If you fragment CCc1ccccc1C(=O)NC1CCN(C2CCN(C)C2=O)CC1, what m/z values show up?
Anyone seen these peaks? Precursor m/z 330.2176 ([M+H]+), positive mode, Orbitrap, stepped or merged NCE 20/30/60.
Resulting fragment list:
79.054  12 [C6H7+]
91.054  12 [C7H7+]
105.069  53 [C8H9+]
115.054  14 [C9H7+]
127.086  22 [C6H11N2O+]
133.064  100 [C9H9O+]
181.133  35 [C10H17N2O+]
330.218  50 [C19H28N3O2+]
